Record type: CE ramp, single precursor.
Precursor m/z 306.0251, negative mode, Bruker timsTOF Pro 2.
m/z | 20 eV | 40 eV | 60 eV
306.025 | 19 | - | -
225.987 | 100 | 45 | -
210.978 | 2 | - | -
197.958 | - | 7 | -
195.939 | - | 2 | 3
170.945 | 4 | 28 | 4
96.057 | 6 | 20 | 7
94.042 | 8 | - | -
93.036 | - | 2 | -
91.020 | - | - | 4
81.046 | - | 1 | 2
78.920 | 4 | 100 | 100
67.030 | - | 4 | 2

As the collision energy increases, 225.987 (C9H9BrNO-) gives way to 78.920 (Br-) as the dominant ion.
{"adduct": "[M-H]-", "fragments": "225.987 C9H9BrNO-; 170.945 C6H4BrO-; 96.057 C4H6N3-; 78.920 Br-", "formula": "C13H14BrN3O", "smiles": "Brc1cccc2c1OCCC2NCc1cc[nH]n1", "name": "8-bromo-N-[(1H-pyrazol-3-yl)methyl]-3,4-dihydro-2H-1-benzopyran-4-amine"}
